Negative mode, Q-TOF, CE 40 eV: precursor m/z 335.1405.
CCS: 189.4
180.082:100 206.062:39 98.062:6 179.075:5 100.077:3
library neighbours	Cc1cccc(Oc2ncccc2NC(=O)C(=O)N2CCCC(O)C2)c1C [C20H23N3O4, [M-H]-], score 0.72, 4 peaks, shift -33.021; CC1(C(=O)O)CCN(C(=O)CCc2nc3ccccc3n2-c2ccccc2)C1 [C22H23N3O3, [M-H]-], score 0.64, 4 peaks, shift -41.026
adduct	[M-H]-
neutral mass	336.1474
candidate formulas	C13H20N8OS (-0.9 ppm), C20H20N2O3 (+1.1 ppm), C17H27ClF2S (-3.7 ppm), C10H18F6N6 (-5.8 ppm), C16H16N8O (+9.1 ppm); 53 CHNOPSFCl formulas within 10 ppm
formula	C20H20N2O3
precursor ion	C20H19N2O3-
groups	amide, alcohol, benzene ring, pyrrolidine
smiles	O=C(Nc1ccc2c(c1)Cc1ccccc1-2)C(=O)N1CCCC1CO
